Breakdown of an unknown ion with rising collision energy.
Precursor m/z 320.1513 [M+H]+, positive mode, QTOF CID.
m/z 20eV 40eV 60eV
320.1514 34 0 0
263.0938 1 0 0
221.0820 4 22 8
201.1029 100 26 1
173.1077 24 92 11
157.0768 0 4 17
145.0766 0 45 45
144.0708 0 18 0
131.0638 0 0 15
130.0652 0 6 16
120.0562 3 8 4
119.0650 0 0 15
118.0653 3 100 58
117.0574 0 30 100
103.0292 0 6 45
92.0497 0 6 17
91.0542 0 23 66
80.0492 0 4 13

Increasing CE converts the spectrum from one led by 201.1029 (C12H13N2O+) to one led by 117.0574 (C8H7N+).
Q: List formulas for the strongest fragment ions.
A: 221.0820 C13H9N4+, 201.1029 C12H13N2O+, 173.1077 C11H13N2+, 157.0768 C10H9N2+, 145.0766 C9H9N2+, 130.0652 C9H8N+, 118.0653 C8H8N+, 117.0574 C8H7N+
Q: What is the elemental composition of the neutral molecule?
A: C18H17N5O
Q: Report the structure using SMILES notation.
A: C1(Nc2ccc(C#N)cn2)CC(=O)N(C2CC2)C1c1cccnc1
